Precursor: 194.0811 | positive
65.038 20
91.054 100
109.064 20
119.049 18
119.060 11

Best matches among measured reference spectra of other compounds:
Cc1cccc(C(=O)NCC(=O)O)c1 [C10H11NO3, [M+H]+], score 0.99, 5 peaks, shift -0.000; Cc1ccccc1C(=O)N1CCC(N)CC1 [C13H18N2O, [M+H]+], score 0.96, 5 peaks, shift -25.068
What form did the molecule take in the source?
[M+H]+
What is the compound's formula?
C10H11NO3
Neutral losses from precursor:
C2H5NO2 (glycine) to 119.049
In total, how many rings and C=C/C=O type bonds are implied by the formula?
6
Which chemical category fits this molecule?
Organic acids and derivatives / Carboxylic acids and derivatives
Annotated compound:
4-Methylhippuric acid
Enter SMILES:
Cc1ccc(C(=O)NCC(=O)O)cc1
Instrument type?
Orbitrap ID-X
Collision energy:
60% (normalized)
